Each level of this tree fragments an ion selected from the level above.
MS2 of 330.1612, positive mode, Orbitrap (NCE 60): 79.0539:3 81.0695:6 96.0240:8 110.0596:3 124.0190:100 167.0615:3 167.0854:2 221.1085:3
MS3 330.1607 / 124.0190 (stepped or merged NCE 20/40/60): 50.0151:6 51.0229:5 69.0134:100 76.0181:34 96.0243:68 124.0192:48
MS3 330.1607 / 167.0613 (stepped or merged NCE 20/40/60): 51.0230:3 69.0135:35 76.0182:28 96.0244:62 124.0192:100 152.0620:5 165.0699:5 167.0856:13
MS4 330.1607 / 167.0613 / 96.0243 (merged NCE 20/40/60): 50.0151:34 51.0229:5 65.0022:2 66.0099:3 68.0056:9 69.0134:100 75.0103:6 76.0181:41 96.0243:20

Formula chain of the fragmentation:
C18H21FN3O2+, minus C12H18N2O gives C6H3FNO+
C18H21FN3O2+, minus C10H13NO gives C8H8FN2O+, minus C3H5NO gives C5H3FN+
Which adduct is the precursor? [M+H]+. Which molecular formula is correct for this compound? C18H20FN3O2. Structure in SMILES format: Cc1cccc(OCC2CCCN(C(=O)c3ccncc3F)C2)n1.
